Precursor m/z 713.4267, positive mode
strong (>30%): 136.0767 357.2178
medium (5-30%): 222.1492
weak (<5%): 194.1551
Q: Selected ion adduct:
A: [2M+H]+
Q: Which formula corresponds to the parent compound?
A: C21H28N2O3
Q: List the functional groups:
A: amide; lactam; methoxy; benzene ring; piperidine
Q: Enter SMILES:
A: COc1ccccc1N1CC(C(=O)N2CCCC3CCCCC32)CC1=O
Q: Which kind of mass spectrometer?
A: Bruker timsTOF Pro 2
Q: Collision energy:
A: 20/40/60 eV combined
Q: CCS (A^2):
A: 272.1
